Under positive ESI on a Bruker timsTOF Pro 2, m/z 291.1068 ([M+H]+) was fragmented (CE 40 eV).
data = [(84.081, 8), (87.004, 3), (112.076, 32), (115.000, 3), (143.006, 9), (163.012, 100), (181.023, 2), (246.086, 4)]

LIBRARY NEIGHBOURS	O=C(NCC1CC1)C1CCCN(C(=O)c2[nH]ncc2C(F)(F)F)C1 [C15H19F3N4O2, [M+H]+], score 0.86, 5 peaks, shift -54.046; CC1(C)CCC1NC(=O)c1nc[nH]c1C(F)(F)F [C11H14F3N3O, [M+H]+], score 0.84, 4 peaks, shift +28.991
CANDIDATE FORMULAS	C7H19ClN4O6 (+0.7 ppm), C11H13F3N4O2 (+1.6 ppm), C12H18O8 (-2.2 ppm), C8H14F4N4O3 (-2.3 ppm); 34 CHNOPSFCl formulas within 10 ppm
FORMULA	C11H13F3N4O2
FRAGMENTS	246.086 C10H11F3N3O+, 163.012 C5H2F3N2O+, 112.076 C6H10NO+, 84.081 C5H10N+
NEUTRAL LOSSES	CH3NO (formamide (or NH3 + CO)) to 246.086
SMILES	c1c(C(=O)N2CCCC(C(N)=O)C2)n[nH]c1C(F)(F)F
